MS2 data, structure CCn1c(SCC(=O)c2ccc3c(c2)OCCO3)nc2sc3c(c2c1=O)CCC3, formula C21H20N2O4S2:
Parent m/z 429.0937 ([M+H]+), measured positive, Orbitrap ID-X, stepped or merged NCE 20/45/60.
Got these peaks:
[136.0521 = 4 C8H8O2+; 149.0597 = 29 C9H9O2+; 163.0387 = 8 C9H7O3+; 164.0167 = 3; 178.0322 = 20; 178.0623 = 5 C10H10O3+; 191.0274 = 44 C9H7N2OS+; 196.0428 = 14; 206.0269 = 20; 207.9887 = 8 C9H6NOS2+; 219.0588 = 91 C11H11N2OS+; 237.0149 = 3 C10H9N2OS2+; 265.0098 = 5 C11H9N2O2S2+; 293.0412 = 17 C13H13N2O2S2+; 383.0531 = 4 C19H15N2O3S2+; 429.0936 = 100 C21H21N2O4S2+]
